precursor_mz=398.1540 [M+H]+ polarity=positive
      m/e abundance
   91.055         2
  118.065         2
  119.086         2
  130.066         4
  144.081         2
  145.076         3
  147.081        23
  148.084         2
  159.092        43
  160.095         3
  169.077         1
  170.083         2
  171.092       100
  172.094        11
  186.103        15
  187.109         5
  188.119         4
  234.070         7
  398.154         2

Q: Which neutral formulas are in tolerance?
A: C21H23N3O3S (+1.8 ppm), C14H27ClF3NO6 (-3.0 ppm), C15H23ClF3N5O2 (-6.3 ppm); 118 CHNOPSFCl formulas within 10 ppm
Q: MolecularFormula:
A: C21H23N3O3S
Q: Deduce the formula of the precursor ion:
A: C21H24N3O3S+
Q: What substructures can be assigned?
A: sulfonamide; benzene ring; pyrazole
Q: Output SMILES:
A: c1cc2c(cc1CCS(=O)(=O)NCc1cn(-c3ccccc3)nc1C)CCO2
Q: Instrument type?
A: Bruker timsTOF Pro 2
Q: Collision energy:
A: 40 eV
Q: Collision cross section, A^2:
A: 197.9
